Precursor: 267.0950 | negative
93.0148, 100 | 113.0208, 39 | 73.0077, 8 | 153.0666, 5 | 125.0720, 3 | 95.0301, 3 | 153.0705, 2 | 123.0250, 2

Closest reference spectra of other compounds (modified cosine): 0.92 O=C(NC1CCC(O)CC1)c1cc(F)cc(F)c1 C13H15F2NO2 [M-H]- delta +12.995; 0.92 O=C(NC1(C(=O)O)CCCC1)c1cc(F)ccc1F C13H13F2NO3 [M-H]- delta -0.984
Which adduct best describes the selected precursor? [M-H]-
Possible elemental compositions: C13H14F2N2O2 (-0.2 ppm), C14H18FO2P (-2.1 ppm), C9H21N2O3PS (+4.6 ppm); 22 CHNOPSFCl formulas within 10 ppm
Composition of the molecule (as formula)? C13H14F2N2O2
Which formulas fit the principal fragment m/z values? 153.0666 C7H9N2O2-; 125.0720 C6H9N2O-; 113.0208 C6H3F2-; 93.0148 C6H2F-; 73.0077 C6H-
What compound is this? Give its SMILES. O=C(CNC(=O)c1ccc(F)cc1F)NCC1CC1
Instrument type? Bruker timsTOF Pro 2
Which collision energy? 40 eV
CCS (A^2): 161.2
